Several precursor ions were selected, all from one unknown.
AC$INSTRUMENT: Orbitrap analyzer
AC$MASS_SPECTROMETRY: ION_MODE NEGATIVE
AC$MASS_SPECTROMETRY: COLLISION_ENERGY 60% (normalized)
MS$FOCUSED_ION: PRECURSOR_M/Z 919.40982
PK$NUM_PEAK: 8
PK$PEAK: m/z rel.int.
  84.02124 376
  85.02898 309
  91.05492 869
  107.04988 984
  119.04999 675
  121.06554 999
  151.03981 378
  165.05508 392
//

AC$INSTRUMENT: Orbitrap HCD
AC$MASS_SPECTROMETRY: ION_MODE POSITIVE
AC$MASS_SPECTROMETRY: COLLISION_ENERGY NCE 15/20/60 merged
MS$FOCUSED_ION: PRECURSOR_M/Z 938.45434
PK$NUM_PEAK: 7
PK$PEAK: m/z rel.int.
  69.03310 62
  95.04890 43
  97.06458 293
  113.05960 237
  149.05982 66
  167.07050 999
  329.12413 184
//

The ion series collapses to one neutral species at 920.4171 from 919.40982 as [M-H]-; 920.4205 from 938.45434 as [M+NH4]+.
Molecular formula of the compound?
C50H64O16
Main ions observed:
from the [M+NH4]+ precursor, 167.07050 C9H11O3+, 149.05982 C9H9O2+, 113.05960 C6H9O2+, 97.06458 C6H9O+, 69.03310 C4H5O+
So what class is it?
Macrolides and analogues
Best-matching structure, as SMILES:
O(C)c1cccc(C)c1C(=O)OC1CC(OC2C(O)CC(OC3CCCC4C3C=CC3CCCCC=CC5C=C(C(=O)O)C(C)CC56OC(=O)C(=C6O)OC(=O)C34C)OC2C)OC(C)C1O
Substance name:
Deschlorothricin
